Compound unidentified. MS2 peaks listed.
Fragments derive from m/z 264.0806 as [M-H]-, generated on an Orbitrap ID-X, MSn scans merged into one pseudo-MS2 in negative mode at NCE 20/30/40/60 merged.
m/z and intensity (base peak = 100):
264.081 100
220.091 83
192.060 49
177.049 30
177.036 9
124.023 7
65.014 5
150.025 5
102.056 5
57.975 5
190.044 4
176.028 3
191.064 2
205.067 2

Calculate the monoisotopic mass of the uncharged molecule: 265.0885. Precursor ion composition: C12H14N3O2S-. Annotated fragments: 220.091 C11H14N3S-, 192.060 C9H10N3S-, 177.049 C9H9N2S-. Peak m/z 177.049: C9H9N2S-. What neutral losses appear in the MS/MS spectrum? CO2 (carbon dioxide) to 220.091. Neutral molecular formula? C12H15N3O2S. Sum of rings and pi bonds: 7. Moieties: carboxylic acid; thiophene; pyrimidine. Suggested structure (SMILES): Cc1nc(NC(C)C(=O)O)c2c(C)c(C)sc2n1.
